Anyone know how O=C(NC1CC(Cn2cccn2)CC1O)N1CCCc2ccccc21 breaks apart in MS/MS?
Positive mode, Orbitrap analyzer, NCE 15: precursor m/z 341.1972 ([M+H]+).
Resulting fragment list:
abundant, over 30%	134.0964 [C9H12N+], 208.1082 [C10H14N3O2+], 323.1868 [C19H23N4O+]
less abundant, 5 to 30%	190.0975 [C10H12N3O+], 341.1971 [C19H25N4O2+]
low abundance, up to 5%	147.0916 [C9H11N2+]
